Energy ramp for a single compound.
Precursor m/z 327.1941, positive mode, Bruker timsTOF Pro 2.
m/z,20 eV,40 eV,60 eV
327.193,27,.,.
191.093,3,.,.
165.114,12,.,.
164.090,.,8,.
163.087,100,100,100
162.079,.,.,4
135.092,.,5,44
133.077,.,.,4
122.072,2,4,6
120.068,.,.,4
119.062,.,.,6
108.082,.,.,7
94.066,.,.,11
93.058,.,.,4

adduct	[M+H]+
formula	C17H22N6O
smiles	Cc1cc(C)c(NC(=O)N2CCN(c3ncccn3)CC2)c(C)n1
